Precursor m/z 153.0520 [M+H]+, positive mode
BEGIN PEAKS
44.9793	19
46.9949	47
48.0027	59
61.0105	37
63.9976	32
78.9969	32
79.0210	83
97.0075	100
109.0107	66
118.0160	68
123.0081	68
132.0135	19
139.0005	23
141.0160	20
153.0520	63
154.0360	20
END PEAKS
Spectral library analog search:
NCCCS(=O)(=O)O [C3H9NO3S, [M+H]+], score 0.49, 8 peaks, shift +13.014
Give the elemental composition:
C4H4N6O
Structural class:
Triazolopyrimidines
Identify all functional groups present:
pyrimidine
Give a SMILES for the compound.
Nc1nc2[nH][nH]nc-2c(=O)n1
What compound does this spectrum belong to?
8-Azaguanine
MS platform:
Orbitrap ID-X
Which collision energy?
merged NCE 20/30/60
